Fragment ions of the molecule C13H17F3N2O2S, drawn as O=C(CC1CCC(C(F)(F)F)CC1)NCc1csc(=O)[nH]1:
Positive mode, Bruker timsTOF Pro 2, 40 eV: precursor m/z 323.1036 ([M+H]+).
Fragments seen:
70.030:6[C3H4NO+] 81.070:3[C6H9+] 97.045:3[C6H6F+] 103.037:2[C5H5F2+] 105.071:7 114.001:100 123.061:2 125.077:22 131.028:7 145.083:28[C8H11F2+] 165.090:7[C8H12F3+] 190.104:3[C9H14F2NO+] 210.111:3[C9H15F3NO+]
Ion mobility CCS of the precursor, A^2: 165.7
